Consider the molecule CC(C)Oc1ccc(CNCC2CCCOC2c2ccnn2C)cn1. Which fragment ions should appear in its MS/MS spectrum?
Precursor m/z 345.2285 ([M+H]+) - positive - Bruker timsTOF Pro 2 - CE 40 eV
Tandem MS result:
strong (>30%): 108.045 [C6H6NO+] 167.119 [C9H15N2O+]
medium (5-30%): 80.049 [C5H6N+] 274.155
weak (<5%): 189.071
Ion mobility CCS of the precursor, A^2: 189.7
